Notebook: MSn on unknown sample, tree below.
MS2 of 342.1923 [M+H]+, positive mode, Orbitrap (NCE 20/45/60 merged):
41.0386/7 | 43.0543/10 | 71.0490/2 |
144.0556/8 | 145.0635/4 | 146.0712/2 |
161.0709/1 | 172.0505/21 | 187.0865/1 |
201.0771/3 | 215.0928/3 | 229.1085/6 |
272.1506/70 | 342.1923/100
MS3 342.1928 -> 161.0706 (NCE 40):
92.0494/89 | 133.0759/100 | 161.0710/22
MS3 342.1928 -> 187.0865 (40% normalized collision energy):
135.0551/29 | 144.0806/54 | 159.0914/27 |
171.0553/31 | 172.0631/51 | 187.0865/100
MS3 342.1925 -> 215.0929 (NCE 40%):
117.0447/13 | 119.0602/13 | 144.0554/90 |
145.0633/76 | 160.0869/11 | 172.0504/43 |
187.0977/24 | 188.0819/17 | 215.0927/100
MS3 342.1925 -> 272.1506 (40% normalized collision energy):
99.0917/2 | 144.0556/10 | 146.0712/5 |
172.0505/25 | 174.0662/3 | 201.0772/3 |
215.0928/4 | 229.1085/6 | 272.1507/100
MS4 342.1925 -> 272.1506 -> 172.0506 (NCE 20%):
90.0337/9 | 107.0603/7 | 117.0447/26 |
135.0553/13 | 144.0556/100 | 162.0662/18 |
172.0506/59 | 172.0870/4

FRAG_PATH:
C18H24N5O2+ -(C9H15N3O)-> C9H9N2O+
C18H24N5O2+ -(C7H13N3O)-> C11H11N2O+
C18H24N5O2+ -(C7H13NO)-> C11H11N4O+
C18H24N5O2+ -(C4H6O)-> C14H18N5O+ -(C5H12N2)-> C9H6N3O+
Formula	C18H23N5O2
Smiles	C1CN(C(=O)c2ccnc(-n3ccnc3)c2)CCN(C(=O)C(C)C)C1
